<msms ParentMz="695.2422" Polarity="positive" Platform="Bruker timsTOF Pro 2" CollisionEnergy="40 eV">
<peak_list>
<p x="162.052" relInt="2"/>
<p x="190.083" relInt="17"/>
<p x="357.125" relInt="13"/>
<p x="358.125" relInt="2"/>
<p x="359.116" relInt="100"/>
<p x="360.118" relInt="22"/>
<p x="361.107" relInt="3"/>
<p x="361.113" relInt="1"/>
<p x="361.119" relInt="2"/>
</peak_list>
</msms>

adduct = [2M+Na]+
formula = C15H20N4O3S
